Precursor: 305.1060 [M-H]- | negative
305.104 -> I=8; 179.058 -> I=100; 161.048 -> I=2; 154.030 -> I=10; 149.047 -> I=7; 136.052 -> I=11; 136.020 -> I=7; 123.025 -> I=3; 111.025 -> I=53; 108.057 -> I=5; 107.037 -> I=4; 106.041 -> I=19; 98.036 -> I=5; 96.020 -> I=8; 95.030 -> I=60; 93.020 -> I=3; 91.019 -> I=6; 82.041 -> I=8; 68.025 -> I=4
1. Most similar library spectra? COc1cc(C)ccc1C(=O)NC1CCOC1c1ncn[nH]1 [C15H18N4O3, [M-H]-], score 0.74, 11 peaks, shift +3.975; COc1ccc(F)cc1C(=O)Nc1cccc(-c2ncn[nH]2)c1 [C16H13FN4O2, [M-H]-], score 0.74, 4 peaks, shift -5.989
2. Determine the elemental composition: C14H15FN4O3
3. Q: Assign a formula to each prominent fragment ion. 179.058 C7H7N4O2-, 136.052 C6H6N3O-, 111.025 C6H4FO-, 106.041 C5H4N3-, 95.030 C6H4F-
4. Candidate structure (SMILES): COc1ccc(F)cc1C(=O)NC1CCOC1c1ncn[nH]1
5. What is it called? 5-fluoro-2-methoxy-N-[(2R,3S)-2-(1H-1,2,4-triazol-5-yl)oxolan-3-yl]benzamide
6. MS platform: Bruker timsTOF Pro 2
7. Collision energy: 40 eV
8. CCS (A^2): 177.1
